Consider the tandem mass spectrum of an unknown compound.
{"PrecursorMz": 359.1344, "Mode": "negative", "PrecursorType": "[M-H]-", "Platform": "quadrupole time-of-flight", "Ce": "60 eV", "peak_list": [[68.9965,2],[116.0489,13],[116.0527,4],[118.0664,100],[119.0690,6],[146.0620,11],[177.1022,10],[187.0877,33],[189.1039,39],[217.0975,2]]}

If [M-H]- is correct, the neutral compound is 359.1344 + 1.0073 = 360.1417 Da.
86 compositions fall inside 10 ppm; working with C15H19F3N4O3 (+2.1 ppm; RDBE 7).
Fragment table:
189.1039 C11H13N2O-, loss of C4H5F3N2O2
187.0877 C11H11N2O-, loss of C4H7F3N2O2
177.1022 C10H13N2O-, loss of C5H5F3N2O2
118.0664 C8H8N-, loss of C7H10F3N3O3
116.0489 C8H6N-, loss of C7H12F3N3O3
Fragment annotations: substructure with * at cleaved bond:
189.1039 *CNc1cc(C(=O)NCC)ccc1C
177.1022 *Nc1cc(C(=O)NCC)ccc1C
118.0664 *CNc1cc(*)ccc1C
116.0489 *CNc1cc(*)ccc1C
Formula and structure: C15H19F3N4O3; CCNC(=O)c1ccc(C)c(NCC(=O)NC(=O)NCC(F)(F)F)c1
